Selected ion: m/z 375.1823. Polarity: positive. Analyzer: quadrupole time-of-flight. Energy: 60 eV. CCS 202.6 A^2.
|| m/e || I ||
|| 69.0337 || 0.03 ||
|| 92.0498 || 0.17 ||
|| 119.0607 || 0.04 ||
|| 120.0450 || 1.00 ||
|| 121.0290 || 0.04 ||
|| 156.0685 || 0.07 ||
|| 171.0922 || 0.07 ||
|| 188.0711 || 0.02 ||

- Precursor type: [M+H]+
- Give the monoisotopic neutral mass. 374.1743
- Anyone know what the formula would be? C22H22N4O2
- What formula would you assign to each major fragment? 171.0922 C11H11N2+; 156.0685 C10H8N2+; 120.0450 C7H6NO+; 119.0607 C7H7N2+; 92.0498 C6H6N+
- Identified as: N-{4-[2-(1H-1,3-benzodiazol-2-yl)pyrrolidine-1-carbonyl]phenyl}cyclopropanecarboxamide
- Give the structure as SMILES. O=C(Nc1ccc(C(=O)N2CCCC2c2nc3ccccc3[nH]2)cc1)C1CC1
